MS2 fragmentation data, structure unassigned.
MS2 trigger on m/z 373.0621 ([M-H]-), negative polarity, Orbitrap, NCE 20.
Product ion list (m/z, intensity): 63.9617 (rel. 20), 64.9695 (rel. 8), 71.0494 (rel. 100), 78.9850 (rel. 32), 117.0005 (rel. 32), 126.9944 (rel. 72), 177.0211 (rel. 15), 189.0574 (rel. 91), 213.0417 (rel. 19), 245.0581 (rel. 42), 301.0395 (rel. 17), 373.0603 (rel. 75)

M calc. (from [M-H]-): 373.0621 + 1.0073 = 374.0694 Da
83 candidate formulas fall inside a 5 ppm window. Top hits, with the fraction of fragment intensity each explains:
C11H17F3N4O3S2 -0.1 ppm, 100%
C13H15FN4O6S -0.7 ppm, 100%
C15H20FN2O2PS2 +1.6 ppm, 100%
C14H19N2O6PS -2.1 ppm, 100%
C15H19ClN2O5S -2.5 ppm, 100%
Coverage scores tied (C15H19ClN2O5S, C11H17F3N4O3S2); formula set to C15H19ClN2O5S (-2.5 ppm, RDBE 7).
How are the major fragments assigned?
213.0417 C9H10ClN2O2-, loss of C6H8O3S
117.0005 C4H5O2S-, loss of C11H13ClN2O3
78.9850 CH3O2S-, loss of C14H15ClN2O3
71.0494 C4H7O-, loss of C11H11ClN2O4S
63.9617 O2S-, loss of C15H18ClN2O3
Fragment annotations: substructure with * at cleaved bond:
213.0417 *NNC(=O)C(C)Oc1ccc(Cl)cc1
117.0005 *C1CCS(=O)(=O)C1
Spectrum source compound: CC(Oc1ccc(Cl)cc1)C(=O)NNC(=O)CC1CCS(=O)(=O)C1, C15H19ClN2O5S.
